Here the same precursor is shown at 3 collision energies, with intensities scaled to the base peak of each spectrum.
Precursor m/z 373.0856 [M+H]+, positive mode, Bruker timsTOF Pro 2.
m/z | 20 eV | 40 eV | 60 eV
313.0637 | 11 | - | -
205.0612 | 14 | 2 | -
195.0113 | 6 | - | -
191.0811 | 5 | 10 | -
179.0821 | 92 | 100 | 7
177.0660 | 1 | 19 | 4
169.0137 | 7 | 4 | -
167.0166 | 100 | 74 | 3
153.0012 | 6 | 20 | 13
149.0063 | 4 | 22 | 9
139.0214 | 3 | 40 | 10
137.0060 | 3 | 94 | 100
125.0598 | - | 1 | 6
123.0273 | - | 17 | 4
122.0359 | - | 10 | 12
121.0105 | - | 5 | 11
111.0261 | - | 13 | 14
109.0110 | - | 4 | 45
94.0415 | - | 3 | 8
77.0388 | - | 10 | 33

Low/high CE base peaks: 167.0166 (C8H7O2S+) / 137.0060 (C7H5OS+).
FRAGMENTS	313.0637 C16H13N2O3S+, 205.0612 C10H9N2O3+, 191.0811 C10H11N2O2+, 179.0821 C9H11N2O2+, 177.0660 C9H9N2O2+, 167.0166 C8H7O2S+, 153.0012 C7H5O2S+, 149.0063 C8H5OS+
FORMULA	C18H16N2O5S
SMILES	COc1ccc(-c2noc(CSc3ccccc3C(=O)O)n2)cc1OC
